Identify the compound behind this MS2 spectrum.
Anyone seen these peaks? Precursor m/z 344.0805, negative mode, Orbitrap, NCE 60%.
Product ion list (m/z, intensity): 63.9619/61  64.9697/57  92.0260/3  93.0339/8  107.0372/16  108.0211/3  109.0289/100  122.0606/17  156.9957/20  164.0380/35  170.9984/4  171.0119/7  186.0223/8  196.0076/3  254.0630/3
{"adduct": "[M-H]-", "formula": "C14H19NO7S", "smiles": "COc1cc(S(=O)(=O)NC2CCCOC2)cc(C(=O)O)c1OC"}
